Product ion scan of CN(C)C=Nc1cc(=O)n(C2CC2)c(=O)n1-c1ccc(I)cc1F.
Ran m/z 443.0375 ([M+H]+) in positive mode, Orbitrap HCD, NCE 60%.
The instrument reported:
44.0495 = 6 (C2H6N+)
46.0651 = 11 (C2H8N+)
56.0131 = 5
68.0130 = 3
73.0759 = 61 (C3H9N2+)
84.0443 = 3
95.0603 = 3
98.0600 = 2
98.0712 = 6
99.0552 = 100
123.0552 = 31 (C6H7N2O+)
166.0612 = 9 (C7H8N3O2+)
259.9368 = 10
274.9480 = 4
287.9319 = 11
302.9792 = 3
